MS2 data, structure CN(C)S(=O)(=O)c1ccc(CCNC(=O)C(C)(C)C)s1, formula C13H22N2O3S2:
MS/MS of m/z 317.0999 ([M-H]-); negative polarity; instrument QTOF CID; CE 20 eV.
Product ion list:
(204.015 100)
(108.012 33)
(317.100 15)
(94.995 12)
(140.051 5)
